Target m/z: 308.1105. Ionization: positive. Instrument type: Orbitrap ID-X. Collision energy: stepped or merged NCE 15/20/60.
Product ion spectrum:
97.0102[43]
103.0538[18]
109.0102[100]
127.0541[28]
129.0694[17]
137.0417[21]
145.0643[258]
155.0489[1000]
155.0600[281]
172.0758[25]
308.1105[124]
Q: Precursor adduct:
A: [M+H]+
Q: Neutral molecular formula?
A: C19H17NOS
Q: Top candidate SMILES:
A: O=C(NCC1(c2cccs2)CC1)c1cccc2ccccc12
